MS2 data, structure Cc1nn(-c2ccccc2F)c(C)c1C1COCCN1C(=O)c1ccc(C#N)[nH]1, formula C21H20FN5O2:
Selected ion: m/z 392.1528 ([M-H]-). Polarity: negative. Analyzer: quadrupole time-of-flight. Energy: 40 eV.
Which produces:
M/Z|INTENSITY|label
392.1525|236|C21H19FN5O2-
362.1417|54|C20H17FN5O-
348.1264|79|C19H15FN5O-
344.1315|31|C20H15FN5-
231.0937|23|C13H12FN2O-
224.1199|38|C14H14N3-
211.0874|20|C13H11N2O-
178.0621|49|C8H8N3O2-
160.0526|334|
135.0199|399|
130.0411|48|C7H4N3-
118.0173|62|
116.0256|24|C6H2N3-
104.0380|30|
91.0304|1000|C5H3N2-
90.0224|95|
89.0148|40|C5HN2-
Ion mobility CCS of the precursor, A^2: 198.1
